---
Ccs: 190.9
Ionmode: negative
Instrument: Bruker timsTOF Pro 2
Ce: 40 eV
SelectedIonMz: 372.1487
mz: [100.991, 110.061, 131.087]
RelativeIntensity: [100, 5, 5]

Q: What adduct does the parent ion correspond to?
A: [M-H]-
Q: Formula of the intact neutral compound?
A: C20H24ClN3O2
Q: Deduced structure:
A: O=C(Cc1cccc(C2CC2)c1)NC1CC(Cn2cc(Cl)cn2)CC1O
